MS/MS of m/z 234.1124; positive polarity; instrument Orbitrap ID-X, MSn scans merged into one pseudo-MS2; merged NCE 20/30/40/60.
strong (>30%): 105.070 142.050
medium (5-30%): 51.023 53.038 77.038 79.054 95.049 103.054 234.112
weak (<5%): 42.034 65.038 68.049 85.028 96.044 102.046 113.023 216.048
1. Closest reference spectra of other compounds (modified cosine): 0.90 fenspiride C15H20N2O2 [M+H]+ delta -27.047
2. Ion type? [M+H]+
3. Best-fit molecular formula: C13H15NO3
4. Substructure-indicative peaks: 77.038 = phenyl
5. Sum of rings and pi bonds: 7
6. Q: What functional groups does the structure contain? carboxylic acid, lactam, benzene ring
7. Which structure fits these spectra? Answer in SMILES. Cc1ccc(CN2CC(C(=O)O)CC2=O)cc1
